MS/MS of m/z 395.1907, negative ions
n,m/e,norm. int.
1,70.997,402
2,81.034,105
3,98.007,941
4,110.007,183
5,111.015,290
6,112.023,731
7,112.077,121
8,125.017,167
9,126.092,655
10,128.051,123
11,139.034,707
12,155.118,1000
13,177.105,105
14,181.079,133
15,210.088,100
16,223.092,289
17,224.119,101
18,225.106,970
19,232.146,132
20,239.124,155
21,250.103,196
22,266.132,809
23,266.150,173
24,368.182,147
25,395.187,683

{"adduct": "[M-H]-", "candidate_formulas": "C22H28N4OS (-1.0 ppm), C17H28F4N4S (+2.3 ppm), C14H29FN6O4S (+6.2 ppm), C18H28N4O6 (-7.3 ppm); 76 CHNOPSFCl formulas within 10 ppm", "formula": "C22H28N4OS", "smiles": "Cc1ncsc1CN(C)CC1CCN(C(=O)CCc2c[nH]c3ccccc23)C1", "instrument": "Bruker timsTOF Pro 2", "collision_energy": "40 eV", "ccs": "201.7"}
